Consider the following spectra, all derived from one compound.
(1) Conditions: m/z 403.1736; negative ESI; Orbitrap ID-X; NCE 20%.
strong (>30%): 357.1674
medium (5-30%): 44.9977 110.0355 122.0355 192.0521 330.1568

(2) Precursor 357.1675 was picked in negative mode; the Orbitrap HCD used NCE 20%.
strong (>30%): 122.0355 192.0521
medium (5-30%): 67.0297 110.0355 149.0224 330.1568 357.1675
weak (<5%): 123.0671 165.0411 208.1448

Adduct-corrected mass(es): 358.1754 from 403.1736 as [M+HCOO]-; 358.1748 from 357.1675 as [M-H]-.
formula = C17H22N6O3
fragments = from the [M-H]- precursor, 330.1568 C16H20N5O3-, 192.0521 C7H6N5O2-, 123.0671 C5H7N4-, 67.0297 C3H3N2-
smiles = O=C(Cn1ncn2nccc2c1=O)NC1CC(=O)N(C2CCCCC2)C1
